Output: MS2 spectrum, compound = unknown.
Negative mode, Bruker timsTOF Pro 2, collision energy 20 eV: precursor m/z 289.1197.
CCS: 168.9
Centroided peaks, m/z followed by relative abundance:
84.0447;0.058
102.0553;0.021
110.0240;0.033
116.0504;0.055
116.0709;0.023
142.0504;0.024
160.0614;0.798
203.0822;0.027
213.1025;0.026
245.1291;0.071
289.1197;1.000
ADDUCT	[M-H]-
FORMULA	C15H18N2O4
SMILES	COC(C)C(=O)NC(Cc1c[nH]c2ccccc12)C(=O)O
